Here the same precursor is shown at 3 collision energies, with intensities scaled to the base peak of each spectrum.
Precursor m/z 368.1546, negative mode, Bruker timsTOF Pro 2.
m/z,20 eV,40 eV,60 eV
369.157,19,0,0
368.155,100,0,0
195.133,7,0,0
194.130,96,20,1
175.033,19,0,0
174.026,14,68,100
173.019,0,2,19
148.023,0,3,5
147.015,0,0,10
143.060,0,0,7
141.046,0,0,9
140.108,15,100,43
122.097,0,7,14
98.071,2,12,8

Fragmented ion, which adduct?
[M-H]-
What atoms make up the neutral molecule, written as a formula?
C19H23N5OS
Structure, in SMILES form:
CN(C)C(=O)C1(CNc2nn3cc(-c4ccccc4)nc3s2)CCCC1
